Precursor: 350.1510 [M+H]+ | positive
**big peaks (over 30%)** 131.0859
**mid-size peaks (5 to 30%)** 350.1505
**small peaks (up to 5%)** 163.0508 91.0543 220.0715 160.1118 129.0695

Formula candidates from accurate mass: C15H22F3N3OS (+0.4 ppm), C13H24F4NO3P (+2.1 ppm), C20H19N3O3 (+3.1 ppm), C18H16FN7 (-4.0 ppm), C12H26F2NO6P (-8.2 ppm); 64 CHNOPSFCl formulas within 10 ppm. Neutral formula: C20H19N3O3. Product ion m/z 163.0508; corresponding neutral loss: C12H13NO. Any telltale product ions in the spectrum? 91.0543 = benzyl/tropylium. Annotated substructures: amide; benzene ring. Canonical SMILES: C1CC1C(NC(=O)COc1ccc(-c2nnco2)cc1)c1ccccc1. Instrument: Bruker timsTOF Pro 2. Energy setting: 20 eV. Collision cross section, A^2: 187.5.
